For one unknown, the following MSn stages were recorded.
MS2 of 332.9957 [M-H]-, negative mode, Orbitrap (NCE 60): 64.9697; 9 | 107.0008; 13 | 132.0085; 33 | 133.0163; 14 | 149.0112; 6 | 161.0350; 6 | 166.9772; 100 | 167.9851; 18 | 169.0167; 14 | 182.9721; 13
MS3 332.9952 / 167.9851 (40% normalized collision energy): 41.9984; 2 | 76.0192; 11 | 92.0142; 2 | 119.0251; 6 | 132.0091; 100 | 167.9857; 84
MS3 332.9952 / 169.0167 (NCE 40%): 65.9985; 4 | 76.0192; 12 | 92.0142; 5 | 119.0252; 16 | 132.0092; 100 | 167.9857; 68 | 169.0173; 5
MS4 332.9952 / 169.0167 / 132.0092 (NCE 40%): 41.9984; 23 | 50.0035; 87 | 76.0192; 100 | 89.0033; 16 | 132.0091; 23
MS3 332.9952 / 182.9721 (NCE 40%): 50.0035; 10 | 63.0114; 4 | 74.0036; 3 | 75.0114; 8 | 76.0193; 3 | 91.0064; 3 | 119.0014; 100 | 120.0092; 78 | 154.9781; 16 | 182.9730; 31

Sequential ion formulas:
C11H10ClN2O6S-, minus C4H7NO4S gives C7H3ClNO2-
{"formula": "C11H11ClN2O6S", "smiles": "CN(CCC(=O)O)S(=O)(=O)c1cc2oc(=O)[nH]c2cc1Cl", "name": "3-(N-methyl-5-chloro-2-oxo-2,3-dihydro-1,3-benzoxazole-6-sulfonamido)propanoic acid"}
